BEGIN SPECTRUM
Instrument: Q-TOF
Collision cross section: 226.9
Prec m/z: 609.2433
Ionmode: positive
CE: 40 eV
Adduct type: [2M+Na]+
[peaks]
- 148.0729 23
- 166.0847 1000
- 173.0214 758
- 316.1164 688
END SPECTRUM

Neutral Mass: 293.1263
Precursor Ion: C30H38N2NaO10+
Formula: C15H19NO5
Groups: carboxylic acid; amide; phenol; methoxy; benzene ring
Smiles: COc1ccc(C(=O)N(CC(C)C(=O)O)C2CC2)c(O)c1
Name: 3-[N-cyclopropyl-1-(2-hydroxy-4-methoxyphenyl)formamido]-2-methylpropanoic acid
